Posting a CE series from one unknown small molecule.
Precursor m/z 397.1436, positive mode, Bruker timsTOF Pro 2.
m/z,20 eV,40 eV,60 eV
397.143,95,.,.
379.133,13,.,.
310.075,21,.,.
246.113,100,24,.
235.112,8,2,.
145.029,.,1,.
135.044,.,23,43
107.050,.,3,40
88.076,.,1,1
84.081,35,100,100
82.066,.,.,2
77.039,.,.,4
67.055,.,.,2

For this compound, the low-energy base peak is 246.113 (C14H16NO3+) and the high-energy base peak is 84.081 (C5H10N+).
{"adduct": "[M+H]+", "formula": "C18H24N2O6S", "smiles": "O=C(O)c1ccc(CC(=O)N2CCCC(S(=O)(=O)N3CCOCC3)C2)cc1"}
